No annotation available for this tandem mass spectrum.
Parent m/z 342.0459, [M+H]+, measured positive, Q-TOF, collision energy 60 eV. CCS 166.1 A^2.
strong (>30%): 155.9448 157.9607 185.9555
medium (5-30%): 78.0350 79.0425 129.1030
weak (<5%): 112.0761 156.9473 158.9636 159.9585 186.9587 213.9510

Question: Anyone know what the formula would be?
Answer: C13H16BrN3O3
Question: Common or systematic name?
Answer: 1-{2-[(4aR,7aS)-octahydropyrrolo[3,4-b][1,4]oxazin-4-yl]-2-oxoethyl}-5-bromo-1,2-dihydropyridin-2-one
Question: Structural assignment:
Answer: O=C(Cn1cc(Br)ccc1=O)N1CCOC2CNCC21
